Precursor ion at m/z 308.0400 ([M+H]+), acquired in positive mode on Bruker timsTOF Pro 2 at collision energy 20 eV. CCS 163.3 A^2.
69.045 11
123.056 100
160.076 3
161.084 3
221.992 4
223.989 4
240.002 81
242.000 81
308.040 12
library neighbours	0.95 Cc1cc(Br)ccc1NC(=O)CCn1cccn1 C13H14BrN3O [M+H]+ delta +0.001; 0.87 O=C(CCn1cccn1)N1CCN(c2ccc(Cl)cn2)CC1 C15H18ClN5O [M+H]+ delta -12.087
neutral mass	307.0320
formula	C13H14BrN3O
fragments	240.002 C10H11BrNO+, 221.992 C10H9BrN+, 161.084 C10H11NO+, 123.056 C6H7N2O+, 69.045 C3H5N2+
rdbe	8
smiles	Cc1ccc(Br)cc1NC(=O)CCn1cccn1
